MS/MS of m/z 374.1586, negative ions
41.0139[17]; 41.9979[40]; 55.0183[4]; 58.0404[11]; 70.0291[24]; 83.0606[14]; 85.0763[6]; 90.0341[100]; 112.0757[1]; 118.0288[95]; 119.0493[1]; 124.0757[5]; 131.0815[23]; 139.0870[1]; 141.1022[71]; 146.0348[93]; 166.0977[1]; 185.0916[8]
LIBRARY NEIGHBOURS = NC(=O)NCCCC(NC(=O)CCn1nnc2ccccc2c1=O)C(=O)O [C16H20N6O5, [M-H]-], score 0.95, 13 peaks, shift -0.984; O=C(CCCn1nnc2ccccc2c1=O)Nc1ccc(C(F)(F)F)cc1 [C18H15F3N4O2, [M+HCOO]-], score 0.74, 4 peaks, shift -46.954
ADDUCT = [M-H]-
FORMULA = C16H21N7O4
PRECURSOR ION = C16H20N7O4-
FRAGMENTS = 55.0183 C3H3O-; 41.9979 CNO-; 41.0139 CHN2-
SMILES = NC(N)=NCCCC(NC(=O)CCn1nnc2ccccc2c1=O)C(=O)O
INSTRUMENT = Orbitrap ID-X
COLLISION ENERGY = NCE 60%
